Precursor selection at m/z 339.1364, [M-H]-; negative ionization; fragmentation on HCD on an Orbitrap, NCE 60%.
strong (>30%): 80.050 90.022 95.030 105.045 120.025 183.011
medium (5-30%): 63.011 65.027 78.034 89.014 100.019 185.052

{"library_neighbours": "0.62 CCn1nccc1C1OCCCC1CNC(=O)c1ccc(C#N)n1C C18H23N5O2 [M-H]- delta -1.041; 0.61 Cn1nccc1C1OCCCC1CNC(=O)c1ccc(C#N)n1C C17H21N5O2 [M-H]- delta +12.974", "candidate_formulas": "C16H27ClF2OS (-0.7 ppm), C17H17FN6O (-3.3 ppm), C9H19ClF2N10 (-4.1 ppm); 30 CHNOPSFCl formulas within 5 ppm", "formula": "C17H17FN6O", "groups": "amide; benzene ring; pyrazole; aryl fluoride", "smiles": "Cn1cc(-c2cn(C(C(=O)NC3CC3)c3ccc(F)cc3)nn2)cn1"}
